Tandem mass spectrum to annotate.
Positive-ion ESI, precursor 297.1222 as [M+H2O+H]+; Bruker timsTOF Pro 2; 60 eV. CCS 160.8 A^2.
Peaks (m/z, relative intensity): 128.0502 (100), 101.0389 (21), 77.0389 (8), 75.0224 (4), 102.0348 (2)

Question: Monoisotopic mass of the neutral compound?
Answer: 278.1055
Question: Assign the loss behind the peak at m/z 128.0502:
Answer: C8H11NO3
Question: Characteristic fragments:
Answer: 77.0389 = phenyl
Question: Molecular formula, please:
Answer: C17H14N2O2
Question: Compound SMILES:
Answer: COc1ccc(NC(=O)c2nccc3ccccc23)cc1
